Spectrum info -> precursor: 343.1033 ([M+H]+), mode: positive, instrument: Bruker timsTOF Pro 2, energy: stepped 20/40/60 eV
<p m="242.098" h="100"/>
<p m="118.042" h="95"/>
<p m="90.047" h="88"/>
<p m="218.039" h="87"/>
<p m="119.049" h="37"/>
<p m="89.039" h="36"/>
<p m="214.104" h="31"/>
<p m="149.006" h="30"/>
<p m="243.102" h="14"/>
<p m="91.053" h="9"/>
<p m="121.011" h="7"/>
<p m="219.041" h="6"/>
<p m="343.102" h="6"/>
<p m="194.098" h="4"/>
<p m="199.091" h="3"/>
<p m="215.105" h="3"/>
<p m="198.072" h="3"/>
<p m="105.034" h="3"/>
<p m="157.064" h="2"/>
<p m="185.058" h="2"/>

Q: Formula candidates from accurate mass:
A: C18H21Cl2FO (+2.0 ppm), C17H15FN4OS (+2.8 ppm), C10H19ClN4O7 (+5.3 ppm); 89 CHNOPSFCl formulas within 10 ppm
Q: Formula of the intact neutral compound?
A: C17H15FN4OS
Q: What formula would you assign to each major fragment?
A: 242.098 C15H13FNO+; 218.039 C10H8N3OS+; 214.104 C14H13FN+; 149.006 C8H5OS+; 89.039 C7H5+
Q: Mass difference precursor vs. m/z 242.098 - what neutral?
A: C2H3N3S
Q: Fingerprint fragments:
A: 105.034 = benzoyl
Q: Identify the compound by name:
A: N-(2-fluoro-4-methylphenyl)-4-[(4H-1,2,4-triazol-3-ylsulfanyl)methyl]benzamide
Q: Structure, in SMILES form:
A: Cc1ccc(NC(=O)c2ccc(CSc3nnc[nH]3)cc2)c(F)c1
